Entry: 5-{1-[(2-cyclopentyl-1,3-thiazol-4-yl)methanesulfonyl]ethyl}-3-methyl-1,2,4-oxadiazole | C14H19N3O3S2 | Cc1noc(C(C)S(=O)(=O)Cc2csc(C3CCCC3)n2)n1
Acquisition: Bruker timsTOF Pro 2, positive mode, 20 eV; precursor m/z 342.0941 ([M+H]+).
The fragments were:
| m/z | rel. int. | ion |
|---|---|---|
| 166.0692 | 100 | C9H12NS+ |
| 168.0652 | 5 |  |
| 194.0998 | 4 |  |
| 219.1135 | 5 |  |
| 278.1322 | 6 |  |
| 342.0950 | 81 | C14H20N3O3S2+ |
CCS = 173.0
